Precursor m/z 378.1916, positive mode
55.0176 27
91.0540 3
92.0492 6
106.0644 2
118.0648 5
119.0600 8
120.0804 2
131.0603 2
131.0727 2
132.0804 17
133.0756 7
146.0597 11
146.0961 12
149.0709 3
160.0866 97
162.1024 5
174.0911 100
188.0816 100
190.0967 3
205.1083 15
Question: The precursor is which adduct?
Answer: [M+H]+
Question: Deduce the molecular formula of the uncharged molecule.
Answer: C21H23N5O2
Question: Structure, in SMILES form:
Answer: Cc1nc2c(cc1C(=O)NC(C)c1ccc3c(c1)CCC(=O)N3)c(C)nn2C
Question: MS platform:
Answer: Orbitrap ID-X
Question: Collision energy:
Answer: NCE 60%
